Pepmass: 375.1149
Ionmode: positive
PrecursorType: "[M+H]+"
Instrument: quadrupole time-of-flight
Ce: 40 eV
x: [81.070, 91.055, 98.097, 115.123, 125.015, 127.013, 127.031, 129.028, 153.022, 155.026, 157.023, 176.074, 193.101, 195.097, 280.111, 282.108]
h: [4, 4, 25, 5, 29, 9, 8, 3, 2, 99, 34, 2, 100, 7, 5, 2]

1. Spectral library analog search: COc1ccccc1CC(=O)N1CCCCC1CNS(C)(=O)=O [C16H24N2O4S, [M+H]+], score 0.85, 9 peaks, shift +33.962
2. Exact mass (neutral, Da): 374.1067
3. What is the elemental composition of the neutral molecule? C16H23ClN2O4S
4. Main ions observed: 155.026 C8H8ClO+, 125.015 C7H6Cl+, 98.097 C6H12N+
5. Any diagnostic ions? 125.015 = chlorobenzyl, 91.055 = benzyl/tropylium
6. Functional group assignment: amide, methoxy, sulfonamide, benzene ring, piperidine, aryl chloride
7. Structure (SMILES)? COc1ccc(Cl)cc1CC(=O)N1CCCCC1CNS(C)(=O)=O
